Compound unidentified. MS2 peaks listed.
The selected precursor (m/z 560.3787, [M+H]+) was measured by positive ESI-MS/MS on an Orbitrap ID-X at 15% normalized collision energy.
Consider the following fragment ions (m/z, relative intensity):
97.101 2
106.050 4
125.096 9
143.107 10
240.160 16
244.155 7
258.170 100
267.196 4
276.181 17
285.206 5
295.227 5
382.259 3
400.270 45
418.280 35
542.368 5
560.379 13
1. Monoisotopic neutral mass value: 559.3720
2. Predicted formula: C29H53NO9
3. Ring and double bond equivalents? 4
4. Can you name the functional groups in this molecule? carboxylic acid; ester; amide; alcohol
5. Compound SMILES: OC(CCC(C)C)CC(=O)OC(CCC(C)C)CC(=O)OC(CCCCC(C)C)CC(=O)NC(CO)C(=O)O
